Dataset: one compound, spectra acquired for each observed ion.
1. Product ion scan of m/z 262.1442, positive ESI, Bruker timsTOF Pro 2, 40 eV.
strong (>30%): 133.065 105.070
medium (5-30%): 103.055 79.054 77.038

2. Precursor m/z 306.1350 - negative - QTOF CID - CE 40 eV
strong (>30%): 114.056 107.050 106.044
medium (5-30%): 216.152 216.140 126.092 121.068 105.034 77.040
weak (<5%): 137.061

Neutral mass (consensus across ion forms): 261.1369 from 262.1442 as [M+H]+, 261.1368 from 306.1350 as [M+HCOO]-
Question: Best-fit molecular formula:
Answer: C15H19NO3
Question: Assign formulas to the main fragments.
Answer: from the [M+H]+ precursor, 133.065 C9H9O+; 105.070 C8H9+; 103.055 C8H7+; 79.054 C6H7+; 77.038 C6H5+
Question: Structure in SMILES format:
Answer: Cc1ccc(C(=O)N2CCC(C)(C(=O)O)C2)cc1C
